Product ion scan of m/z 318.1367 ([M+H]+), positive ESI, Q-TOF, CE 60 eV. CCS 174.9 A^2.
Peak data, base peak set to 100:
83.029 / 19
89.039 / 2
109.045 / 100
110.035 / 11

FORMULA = C15H16FN5O2
FRAGMENTS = 110.035 C4H4N3O+, 109.045 C7H6F+
RDBE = 10
SMILES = Cn1ncc(C(=O)NC2CCN(Cc3ccc(F)cc3)C2=O)n1
